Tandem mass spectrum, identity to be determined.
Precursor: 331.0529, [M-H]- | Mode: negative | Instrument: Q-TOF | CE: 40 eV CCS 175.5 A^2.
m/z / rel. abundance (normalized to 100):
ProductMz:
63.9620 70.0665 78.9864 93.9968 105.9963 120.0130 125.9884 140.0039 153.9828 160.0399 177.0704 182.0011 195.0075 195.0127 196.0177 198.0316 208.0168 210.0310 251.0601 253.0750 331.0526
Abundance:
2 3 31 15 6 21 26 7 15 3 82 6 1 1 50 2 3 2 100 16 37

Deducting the [M-H]- adduct from the precursor gives 331.0529 + 1.0073 = 332.0602 Da.
Of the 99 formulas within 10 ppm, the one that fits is C13H17ClN2O4S (+1.3 ppm, RDBE 6).
Identify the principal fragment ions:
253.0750 C12H14ClN2O2-, loss of CH2O2S
251.0601 C12H12ClN2O2-, loss of CH4O2S
196.0177 C9H7ClNO2-, loss of C4H9NO2S
177.0704 C6H13N2O2S-, loss of C7H3ClO2
153.9828 C7H3ClO2-, loss of C6H13N2O2S
120.0130 C3H6NO2S-, loss of C10H10ClNO2
78.9864 CH3O2S-, loss of C12H13ClN2O2
Everything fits CS(=O)(=O)N1CCCN(C(=O)c2ccc(O)c(Cl)c2)CC1, a C13H17ClN2O4S molecule.
